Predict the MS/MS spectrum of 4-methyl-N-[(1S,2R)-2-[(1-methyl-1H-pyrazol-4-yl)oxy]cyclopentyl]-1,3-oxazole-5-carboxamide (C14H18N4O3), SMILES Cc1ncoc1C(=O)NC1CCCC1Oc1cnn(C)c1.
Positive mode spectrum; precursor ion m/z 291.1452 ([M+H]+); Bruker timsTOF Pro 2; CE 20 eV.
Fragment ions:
>30%: 193.0981 [C10H13N2O2+], 110.0243 [C5H4NO2+], 291.1457 [C14H19N4O3+]
5-30%: 127.0510 [C5H7N2O2+], 99.0559 [C4H7N2O+]
<5%: 165.1025 [C9H13N2O+], 82.0295 [C4H4NO+]
CCS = 168.5
